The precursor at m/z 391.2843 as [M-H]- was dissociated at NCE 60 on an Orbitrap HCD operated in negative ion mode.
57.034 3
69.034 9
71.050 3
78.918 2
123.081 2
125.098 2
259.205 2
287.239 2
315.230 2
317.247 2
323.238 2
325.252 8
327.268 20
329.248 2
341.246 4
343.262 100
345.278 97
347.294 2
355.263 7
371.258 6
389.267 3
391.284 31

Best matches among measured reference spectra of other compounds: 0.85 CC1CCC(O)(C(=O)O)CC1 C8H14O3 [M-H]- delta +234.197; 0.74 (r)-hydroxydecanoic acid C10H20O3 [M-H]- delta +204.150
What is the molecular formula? C24H40O4
Fragment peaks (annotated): 355.263 C24H35O2-; 345.278 C23H37O2-; 343.262 C23H35O2-; 341.246 C23H33O2-; 327.268 C23H35O-; 325.252 C23H33O-; 69.034 C4H5O-; 57.034 C3H5O-
What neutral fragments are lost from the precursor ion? H4O2 (two waters) to 355.263; CH2O2 (formic acid (or H2O + CO)) to 345.278
Natural-product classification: Terpenoids > Steroids > Cholane steroids
Which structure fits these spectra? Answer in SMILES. CC(CCC(=O)O)C1CCC2C3CCC4CC(O)CCC4(C)C3CC(O)C12C
Common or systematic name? Deoxycholic acid
Taxonomic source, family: Hominidae
